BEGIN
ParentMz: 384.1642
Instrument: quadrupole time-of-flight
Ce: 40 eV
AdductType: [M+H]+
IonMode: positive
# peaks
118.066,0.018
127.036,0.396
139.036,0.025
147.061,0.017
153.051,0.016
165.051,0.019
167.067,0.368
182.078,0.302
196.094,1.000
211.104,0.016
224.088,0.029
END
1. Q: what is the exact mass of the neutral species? 383.1558
2. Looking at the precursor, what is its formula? C20H20F2N5O+
3. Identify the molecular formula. C20H19F2N5O
4. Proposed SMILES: c1cc(C)ccc1-c1nnn(CC(=O)N2CCC(c3c(F)cccc3F)C2)n1
